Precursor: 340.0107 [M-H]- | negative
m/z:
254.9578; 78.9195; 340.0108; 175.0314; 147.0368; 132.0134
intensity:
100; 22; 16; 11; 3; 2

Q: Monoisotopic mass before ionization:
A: 341.0175
Q: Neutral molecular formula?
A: C13H13BrFN3O2
Q: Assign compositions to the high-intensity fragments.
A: 254.9578 C9H5BrFN2O-, 175.0314 C9H4FN2O-, 78.9195 Br-
Q: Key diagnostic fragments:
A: 78.9195 = bromide
Q: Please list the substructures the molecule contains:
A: amide; benzene ring; pyrimidine; aryl fluoride; aryl bromide
Q: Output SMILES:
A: CC(C)NC(=O)Cc1nc2cc(F)c(Br)cc2c(=O)[nH]1
Q: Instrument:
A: Bruker timsTOF Pro 2
Q: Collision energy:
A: 20/40/60 eV combined
Q: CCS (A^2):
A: 167.7
